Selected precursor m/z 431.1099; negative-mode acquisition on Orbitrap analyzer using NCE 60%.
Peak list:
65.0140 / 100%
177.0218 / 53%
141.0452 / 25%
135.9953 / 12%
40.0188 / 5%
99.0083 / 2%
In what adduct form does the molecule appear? [M+HCOO]-. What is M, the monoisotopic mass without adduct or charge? 386.1121. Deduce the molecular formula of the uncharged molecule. C17H18ClF3N4O. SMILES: O=C(NCC1CCN(CC(F)(F)F)C1)c1cc(-c2ccccc2Cl)n[nH]1.
